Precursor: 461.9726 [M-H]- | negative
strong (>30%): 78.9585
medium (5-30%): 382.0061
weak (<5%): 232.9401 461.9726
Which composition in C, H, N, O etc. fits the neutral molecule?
C15H9ClF6NO5P
Proposed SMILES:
O=C(Nc1cc(C(F)(F)F)cc(C(F)(F)F)c1)c1cc(Cl)ccc1OP(=O)(O)O
Instrument:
Orbitrap ID-X
Energy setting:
30% (normalized)
